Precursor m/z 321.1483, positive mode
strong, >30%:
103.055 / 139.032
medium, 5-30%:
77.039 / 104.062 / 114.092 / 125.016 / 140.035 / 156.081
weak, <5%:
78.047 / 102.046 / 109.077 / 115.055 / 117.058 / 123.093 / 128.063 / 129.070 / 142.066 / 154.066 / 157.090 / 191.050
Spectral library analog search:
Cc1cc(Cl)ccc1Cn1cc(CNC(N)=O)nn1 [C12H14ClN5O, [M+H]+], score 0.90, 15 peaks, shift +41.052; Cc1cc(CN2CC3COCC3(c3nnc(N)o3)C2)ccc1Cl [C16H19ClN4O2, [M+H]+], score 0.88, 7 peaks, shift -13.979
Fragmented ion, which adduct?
[M+H]+
Candidate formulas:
C16H21ClN4O (+2.0 ppm), C16H20F4O2 (+3.4 ppm), C15H22F2O5 (-7.8 ppm), C13H25ClN4OS (-8.5 ppm); 44 CHNOPSFCl formulas within 10 ppm
Formula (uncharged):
C16H21ClN4O
Translate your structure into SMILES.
Cc1cc(Cl)ccc1Cn1cc(CN2CCCC2CO)nn1
Which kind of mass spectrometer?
Bruker timsTOF Pro 2
Collision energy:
60 eV
Collision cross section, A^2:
182.0
